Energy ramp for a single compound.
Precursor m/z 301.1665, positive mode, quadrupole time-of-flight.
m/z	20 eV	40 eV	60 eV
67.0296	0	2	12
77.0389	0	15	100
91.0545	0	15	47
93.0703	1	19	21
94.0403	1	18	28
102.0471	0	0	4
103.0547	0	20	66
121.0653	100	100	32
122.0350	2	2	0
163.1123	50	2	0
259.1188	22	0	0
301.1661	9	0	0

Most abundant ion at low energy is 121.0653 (C8H9O+); at high energy it is 77.0389 (C6H5+).
Adduct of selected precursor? [M+H]+. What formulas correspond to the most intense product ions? 259.1188 C13H15N4O2+, 163.1123 C11H15O+, 121.0653 C8H9O+, 103.0547 C8H7+, 94.0403 C4H4N3+, 93.0703 C7H9+, 91.0545 C7H7+, 77.0389 C6H5+. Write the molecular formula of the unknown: C16H20N4O2. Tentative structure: c1cnc(C(=O)NCCc2ccc(OC(C)C)cc2)c(N)n1.
